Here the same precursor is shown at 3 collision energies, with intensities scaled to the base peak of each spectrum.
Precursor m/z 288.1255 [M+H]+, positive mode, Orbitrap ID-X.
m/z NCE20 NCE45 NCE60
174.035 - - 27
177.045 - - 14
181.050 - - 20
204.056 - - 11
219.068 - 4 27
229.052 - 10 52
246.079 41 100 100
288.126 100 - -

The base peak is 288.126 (C14H15FN5O+) when the collision energy is low and 246.079 (C11H9FN5O+) when it is high.
- MS2 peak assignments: 246.079 C11H9FN5O+; 229.052 C11H6FN4O+
- Elemental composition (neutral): C14H14FN5O
- Proposed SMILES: CC(C)Oc1ccc(-c2[nH]nc3ncnc(N)c23)cc1F
